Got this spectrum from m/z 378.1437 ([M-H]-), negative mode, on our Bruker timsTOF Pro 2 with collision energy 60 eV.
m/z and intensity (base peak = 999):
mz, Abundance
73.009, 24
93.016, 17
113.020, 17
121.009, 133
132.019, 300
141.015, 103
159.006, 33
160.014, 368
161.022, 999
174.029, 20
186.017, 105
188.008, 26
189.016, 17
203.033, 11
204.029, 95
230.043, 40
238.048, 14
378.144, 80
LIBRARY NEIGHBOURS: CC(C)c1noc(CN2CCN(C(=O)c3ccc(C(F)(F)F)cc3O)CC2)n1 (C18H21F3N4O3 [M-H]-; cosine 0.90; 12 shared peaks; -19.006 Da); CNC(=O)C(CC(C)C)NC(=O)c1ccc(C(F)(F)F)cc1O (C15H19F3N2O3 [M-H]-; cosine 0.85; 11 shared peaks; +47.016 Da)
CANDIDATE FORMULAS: C19H20F3N3O2 (+0.6 ppm), C12H28F2N3O4PS (+0.9 ppm), C11H25ClF3N7S (-6.1 ppm); 90 CHNOPSFCl formulas within 10 ppm
FORMULA: C19H20F3N3O2
FRAGMENTS: 186.017 C8H3F3NO-; 161.022 C7H4F3O-; 121.009 C7H2FO-
RDBE: 10
SMILES: Cn1nccc1C1CC2CCC(C1)N2C(=O)c1ccc(C(F)(F)F)cc1O
